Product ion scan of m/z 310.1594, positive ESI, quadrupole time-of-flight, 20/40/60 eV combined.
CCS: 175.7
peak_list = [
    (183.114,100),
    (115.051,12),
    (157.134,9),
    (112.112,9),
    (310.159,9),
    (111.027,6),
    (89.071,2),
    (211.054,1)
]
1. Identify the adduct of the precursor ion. [M+H]+
2. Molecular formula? C15H23N3O2S
3. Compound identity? 1-{2-[cyclopentyl(methyl)amino]acetyl}-3-[2-(thiophen-2-yl)ethyl]urea
4. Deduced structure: CN(CC(=O)NC(=O)NCCc1cccs1)C1CCCC1
